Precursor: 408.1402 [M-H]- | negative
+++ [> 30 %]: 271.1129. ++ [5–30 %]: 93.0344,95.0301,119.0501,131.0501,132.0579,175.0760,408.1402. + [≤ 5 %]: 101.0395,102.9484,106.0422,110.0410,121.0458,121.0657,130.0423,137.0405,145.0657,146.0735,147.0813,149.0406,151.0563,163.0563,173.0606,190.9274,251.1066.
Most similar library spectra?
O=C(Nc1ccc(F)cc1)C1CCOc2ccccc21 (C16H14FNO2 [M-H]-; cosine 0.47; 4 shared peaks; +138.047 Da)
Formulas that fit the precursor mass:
C11H26ClF2N7O3S (+0.1 ppm), C14H27F3NO7P (-0.6 ppm), C22H23F4NS (-3.1 ppm), C24H21F2NO3 (-3.6 ppm); 72 CHNOPSFCl formulas within 5 ppm
Composition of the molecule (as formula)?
C24H21F2NO3
Assign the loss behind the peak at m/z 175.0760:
C13H9F2NO
Classification:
Beta lactams
Does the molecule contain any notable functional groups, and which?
lactam, phenol, alcohol, benzene ring, aryl fluoride
Inferred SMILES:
O=C1C(CCC(O)c2ccc(F)cc2)C(c2ccc(O)cc2)N1c1ccc(F)cc1
What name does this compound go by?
Ezetimibe
Instrument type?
Orbitrap ID-X, MSn scans merged into one pseudo-MS2
Which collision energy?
stepped or merged NCE 15/20/40/60
